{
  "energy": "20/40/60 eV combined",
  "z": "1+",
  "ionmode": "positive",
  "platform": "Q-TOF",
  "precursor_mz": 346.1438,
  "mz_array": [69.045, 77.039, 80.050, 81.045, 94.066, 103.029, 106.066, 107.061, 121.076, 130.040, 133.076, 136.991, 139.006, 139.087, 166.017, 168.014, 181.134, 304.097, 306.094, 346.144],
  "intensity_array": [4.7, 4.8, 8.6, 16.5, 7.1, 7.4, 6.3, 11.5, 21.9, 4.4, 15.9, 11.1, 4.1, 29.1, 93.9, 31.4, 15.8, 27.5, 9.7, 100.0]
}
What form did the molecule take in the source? [M+H]+. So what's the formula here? C17H20ClN5O. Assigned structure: CC(C)n1cc(C2CN(c3ncc(C#N)cc3Cl)CC2CO)cn1.
